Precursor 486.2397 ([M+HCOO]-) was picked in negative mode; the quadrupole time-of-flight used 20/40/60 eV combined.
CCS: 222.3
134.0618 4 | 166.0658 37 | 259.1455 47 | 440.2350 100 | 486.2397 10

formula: C28H31N3O2
precursor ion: C29H32N3O4-
fragments: 440.2350 C28H30N3O2-, 259.1455 C15H19N2O2-, 166.0658 C12H8N-, 134.0618 C8H8NO-
smiles: O=C(NCc1ccccc1)C1CCN(CC(O)Cn2c3ccccc3c3ccccc32)CC1
